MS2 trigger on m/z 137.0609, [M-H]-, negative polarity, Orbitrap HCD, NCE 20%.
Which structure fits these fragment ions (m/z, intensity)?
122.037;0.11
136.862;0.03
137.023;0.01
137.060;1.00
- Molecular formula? C8H10O2
- The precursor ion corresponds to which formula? C8H9O2-
- Which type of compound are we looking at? Benzenoids > Phenols
- Record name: 4-Ethylcatechol
- What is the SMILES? CCc1ccc(O)c(O)c1
